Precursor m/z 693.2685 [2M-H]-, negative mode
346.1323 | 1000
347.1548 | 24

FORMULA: C19H17N5O2
FRAGMENTS: 346.1323 C19H16N5O2-
INSTRUMENT: Bruker timsTOF Pro 2
COLLISION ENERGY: 20 eV
CCS: 265.3
